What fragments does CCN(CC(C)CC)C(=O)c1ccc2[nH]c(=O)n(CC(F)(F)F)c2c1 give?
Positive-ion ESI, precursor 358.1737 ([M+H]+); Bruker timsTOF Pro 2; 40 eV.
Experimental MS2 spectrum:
peaks <- data.frame(mz = c(116.144, 197.053, 215.043, 217.059, 242.054, 243.038, 268.089, 288.095),
  intensity = c(2, 8, 20, 20, 4, 100, 2, 6),
  ann = c("C7H18N+", NA, "C9H6F3N2O+", "C9H8F3N2O+", "C10H7F3N3O+", "C10H6F3N2O2+", "C12H12F2N3O2+", "C12H13F3N3O2+"))
Collision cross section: 182.0
